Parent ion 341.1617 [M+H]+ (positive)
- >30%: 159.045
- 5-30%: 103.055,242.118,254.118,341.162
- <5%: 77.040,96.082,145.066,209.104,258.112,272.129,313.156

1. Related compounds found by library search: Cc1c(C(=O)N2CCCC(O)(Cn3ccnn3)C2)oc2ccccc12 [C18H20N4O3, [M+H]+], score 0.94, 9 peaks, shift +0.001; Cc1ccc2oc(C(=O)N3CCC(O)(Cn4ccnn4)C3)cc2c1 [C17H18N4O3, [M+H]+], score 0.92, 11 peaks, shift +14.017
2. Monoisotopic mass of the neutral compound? 340.1535
3. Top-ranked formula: C18H20N4O3
4. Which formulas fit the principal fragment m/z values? 254.118 C16H16NO2+; 159.045 C10H7O2+; 103.055 C8H7+
5. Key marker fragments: 77.040 = phenyl
6. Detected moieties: amide; alcohol; benzene ring; piperidine; furan
7. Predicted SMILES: Cc1ccc2oc(C(=O)N3CCCC(O)(Cn4ccnn4)C3)cc2c1
8. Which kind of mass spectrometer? Bruker timsTOF Pro 2
9. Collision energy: 20/40/60 eV combined
10. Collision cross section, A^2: 182.6
